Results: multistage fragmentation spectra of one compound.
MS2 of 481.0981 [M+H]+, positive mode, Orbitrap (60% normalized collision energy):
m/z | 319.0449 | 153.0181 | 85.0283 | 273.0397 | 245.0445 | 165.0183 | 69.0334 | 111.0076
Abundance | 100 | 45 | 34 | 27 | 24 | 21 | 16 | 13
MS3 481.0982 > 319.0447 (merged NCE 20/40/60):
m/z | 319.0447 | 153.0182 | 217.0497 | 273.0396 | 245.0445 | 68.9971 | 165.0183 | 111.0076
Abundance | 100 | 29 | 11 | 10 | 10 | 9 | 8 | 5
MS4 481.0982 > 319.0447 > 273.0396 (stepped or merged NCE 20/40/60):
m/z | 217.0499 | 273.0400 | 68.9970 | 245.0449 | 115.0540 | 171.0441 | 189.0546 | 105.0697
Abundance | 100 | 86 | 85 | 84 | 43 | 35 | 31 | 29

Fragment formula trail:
C21H21O13+ -(C6H10O5)-> C15H11O8+ -(CH2O2)-> C14H9O6+
What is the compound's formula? C21H20O13
Assign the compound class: Flavonoid glycosides
NP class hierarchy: Shikimates and Phenylpropanoids / Flavonoids / Flavonols
Putative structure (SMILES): O=c1c(OC2OC(CO)C(O)C(O)C2O)c(-c2cc(O)c(O)c(O)c2)oc2cc(O)cc(O)c12
Which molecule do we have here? myricetin-3-O-hexoside
In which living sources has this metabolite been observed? Betula pubescens, Betula pendula, Vitis vinifera, Trifolium repens and others
